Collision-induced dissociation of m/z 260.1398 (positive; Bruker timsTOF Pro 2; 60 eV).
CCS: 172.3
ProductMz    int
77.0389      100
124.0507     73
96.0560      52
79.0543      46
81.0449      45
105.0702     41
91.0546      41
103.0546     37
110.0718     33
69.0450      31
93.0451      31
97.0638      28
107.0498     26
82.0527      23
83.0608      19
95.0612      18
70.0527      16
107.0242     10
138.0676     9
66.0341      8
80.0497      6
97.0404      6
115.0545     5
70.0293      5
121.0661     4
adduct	[M+H]+
formula	C14H17N3O2
smiles	Cc1cc(C)cc(OCC(=O)Nc2c[nH]nc2C)c1
